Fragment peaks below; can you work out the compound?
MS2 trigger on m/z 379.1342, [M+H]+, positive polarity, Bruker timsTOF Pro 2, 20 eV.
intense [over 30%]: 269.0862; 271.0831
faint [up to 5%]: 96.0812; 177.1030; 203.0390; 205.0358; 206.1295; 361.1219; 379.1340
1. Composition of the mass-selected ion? C18H21ClFN4O2+
2. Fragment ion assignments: 269.0862 C13H15ClFN2O+, 203.0390 C8H9ClFN2O+, 96.0812 C6H10N+
3. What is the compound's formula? C18H20ClFN4O2
4. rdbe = 10
5. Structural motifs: amide, secondary amine, benzene ring, aryl fluoride, aryl chloride
6. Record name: N-(2-chloro-4-fluorophenyl)-2-{[1-(5-cyclopropyl-1,2,4-oxadiazol-3-yl)cyclopentyl]amino}acetamide
7. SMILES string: O=C(CNC1(c2noc(C3CC3)n2)CCCC1)Nc1ccc(F)cc1Cl
